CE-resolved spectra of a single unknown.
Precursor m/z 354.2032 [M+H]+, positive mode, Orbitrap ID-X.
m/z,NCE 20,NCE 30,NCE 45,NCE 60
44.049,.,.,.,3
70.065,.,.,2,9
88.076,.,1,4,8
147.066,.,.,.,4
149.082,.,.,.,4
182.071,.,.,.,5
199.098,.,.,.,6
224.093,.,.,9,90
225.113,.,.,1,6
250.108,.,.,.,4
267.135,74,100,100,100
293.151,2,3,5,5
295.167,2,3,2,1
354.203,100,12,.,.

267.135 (C14H15N6+) becomes the base peak at high energy, while 354.203 (C18H24N7O+) holds that role at low energy.
Q: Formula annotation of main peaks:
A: 267.135 C14H15N6+, 224.093 C12H10N5+
Q: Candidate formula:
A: C18H23N7O
Q: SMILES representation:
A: Cn1ncc2c(Nc3ccccc3)nc(N3CCN(CCO)CC3)nc21
